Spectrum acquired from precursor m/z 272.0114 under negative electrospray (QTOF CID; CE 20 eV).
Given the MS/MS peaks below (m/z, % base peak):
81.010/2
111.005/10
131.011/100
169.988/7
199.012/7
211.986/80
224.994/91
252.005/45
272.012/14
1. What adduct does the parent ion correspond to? [M-H]-
2. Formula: C10H6F3N3OS
3. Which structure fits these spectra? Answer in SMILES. Cc1nsc(NC(=O)c2c(F)cc(F)cc2F)n1
